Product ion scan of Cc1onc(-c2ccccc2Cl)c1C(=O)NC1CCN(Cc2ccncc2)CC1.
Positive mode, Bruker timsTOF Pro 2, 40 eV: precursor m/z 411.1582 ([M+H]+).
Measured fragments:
# MZ | height
80.050 | 48
92.050 | 71
96.081 | 31
121.077 | 54
147.093 | 26
147.105 | 28
150.011 | 36
175.124 | 676
178.006 | 999
219.033 | 42
220.017 | 70
289.075 | 84
303.091 | 21
411.159 | 37
CCS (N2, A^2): 196.1
